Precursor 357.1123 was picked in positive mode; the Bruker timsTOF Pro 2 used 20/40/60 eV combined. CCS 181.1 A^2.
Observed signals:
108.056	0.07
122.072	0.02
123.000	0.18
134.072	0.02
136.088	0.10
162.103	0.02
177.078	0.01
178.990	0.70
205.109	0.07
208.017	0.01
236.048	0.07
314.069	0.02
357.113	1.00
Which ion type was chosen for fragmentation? [M+H]+. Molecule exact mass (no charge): 356.1040. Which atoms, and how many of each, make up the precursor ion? C18H18ClN4O2+. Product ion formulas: 205.109 C10H13N4O+; 178.990 C9H4ClO2+; 136.088 C7H10N3+; 123.000 C7H4Cl+; 108.056 C5H6N3+. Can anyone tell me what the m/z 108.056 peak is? C5H6N3+. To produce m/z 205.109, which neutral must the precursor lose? C8H5ClO. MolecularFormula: C18H17ClN4O2. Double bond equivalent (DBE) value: 12. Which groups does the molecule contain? amide; aniline nitrogen; benzene ring; furan; aryl chloride. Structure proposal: c1cc(Cl)cc2cc(C(=O)N3CCCN(c4cccnn4)CC3)oc12.
